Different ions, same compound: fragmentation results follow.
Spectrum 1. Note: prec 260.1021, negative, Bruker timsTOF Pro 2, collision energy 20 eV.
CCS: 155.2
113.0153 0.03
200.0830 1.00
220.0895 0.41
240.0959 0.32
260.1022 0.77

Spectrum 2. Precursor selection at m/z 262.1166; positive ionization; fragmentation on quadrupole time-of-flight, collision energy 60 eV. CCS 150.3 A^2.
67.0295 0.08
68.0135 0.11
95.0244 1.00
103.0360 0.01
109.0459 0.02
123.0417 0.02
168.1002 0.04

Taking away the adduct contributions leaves 261.1094 from 260.1021 as [M-H]-; 261.1093 from 262.1166 as [M+H]+.
Formula: C11H14F3N3O
Fragments: from the [M-H]- precursor, 240.0959 C11H12F2N3O-, 220.0895 C11H11FN3O-, 200.0830 C11H10N3O-
Name: 1-(1H-imidazole-5-carbonyl)-3-(2,2,2-trifluoroethyl)piperidine
Smiles: O=C(c1cnc[nH]1)N1CCCC(CC(F)(F)F)C1
